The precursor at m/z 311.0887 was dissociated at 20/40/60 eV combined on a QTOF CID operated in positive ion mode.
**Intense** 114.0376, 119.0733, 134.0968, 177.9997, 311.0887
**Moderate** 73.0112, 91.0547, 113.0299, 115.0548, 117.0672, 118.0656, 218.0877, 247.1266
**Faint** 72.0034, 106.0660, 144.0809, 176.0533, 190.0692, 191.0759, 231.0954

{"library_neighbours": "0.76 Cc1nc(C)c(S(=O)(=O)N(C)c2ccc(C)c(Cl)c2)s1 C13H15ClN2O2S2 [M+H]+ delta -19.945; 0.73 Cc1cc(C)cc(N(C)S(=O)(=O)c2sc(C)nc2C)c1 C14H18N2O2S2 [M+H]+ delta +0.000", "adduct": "[M+H]+", "candidate_formulas": "C7H15F4N4O3P (-1.2 ppm), C14H18N2O2S2 (+1.5 ppm), C13H20ClFO3S (+2.7 ppm), C11H16F2N2O4S (+5.0 ppm), C14H15FN2O3S (+8.6 ppm); 65 CHNOPSFCl formulas within 10 ppm", "formula": "C14H18N2O2S2", "fragments": "177.9997 C5H8NO2S2+; 134.0968 C9H12N+; 119.0733 C8H9N+; 114.0376 C5H8NS+; 113.0299 C5H7NS+", "diagnostic_ions": "91.0547 = benzyl/tropylium", "smiles": "CCc1cccc(C)c1NS(=O)(=O)c1sc(C)nc1C"}
